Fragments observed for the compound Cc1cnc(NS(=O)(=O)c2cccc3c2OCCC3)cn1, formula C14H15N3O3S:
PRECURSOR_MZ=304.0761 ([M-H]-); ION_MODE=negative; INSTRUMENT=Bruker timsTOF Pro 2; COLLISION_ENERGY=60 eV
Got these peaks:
        mz       Int. annotation
   80.9640          6
   90.0338          7
   91.0174         10     C6H3O-
   93.0322          7
  103.0433          9
  108.0558        100    C5H6N3-
  117.0219          5
  121.0290         15
  132.0456         12
  133.0665         12     C9H9O-
  158.0618         11
  182.0724          6
Collision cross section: 178.5
